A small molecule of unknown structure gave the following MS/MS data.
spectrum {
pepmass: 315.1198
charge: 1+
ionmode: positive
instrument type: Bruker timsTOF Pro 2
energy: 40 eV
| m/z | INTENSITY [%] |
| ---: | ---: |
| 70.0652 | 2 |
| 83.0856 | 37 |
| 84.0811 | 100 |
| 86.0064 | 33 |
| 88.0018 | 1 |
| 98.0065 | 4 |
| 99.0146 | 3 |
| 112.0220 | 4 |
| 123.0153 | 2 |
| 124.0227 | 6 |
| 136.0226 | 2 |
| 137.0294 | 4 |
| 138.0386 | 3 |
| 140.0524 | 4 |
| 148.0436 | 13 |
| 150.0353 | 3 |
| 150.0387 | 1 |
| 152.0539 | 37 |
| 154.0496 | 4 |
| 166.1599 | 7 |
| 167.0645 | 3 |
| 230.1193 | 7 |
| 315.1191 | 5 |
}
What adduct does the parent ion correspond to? [M+H]+. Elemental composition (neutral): C14H22N2O2S2. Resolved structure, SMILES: O=S(=O)(CC1CCCC1)N1CCCCC1c1nccs1.
